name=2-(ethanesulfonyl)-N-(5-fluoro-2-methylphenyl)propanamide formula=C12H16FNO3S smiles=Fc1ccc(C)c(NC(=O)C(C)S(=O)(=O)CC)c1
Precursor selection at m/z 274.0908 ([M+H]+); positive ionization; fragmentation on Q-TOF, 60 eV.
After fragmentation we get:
strong (>30%): 109.0457 111.0483 124.0565
medium (5-30%): 77.0061 77.0387 83.0294 97.0457 107.0300 136.0565 148.0566 152.0511 162.0716
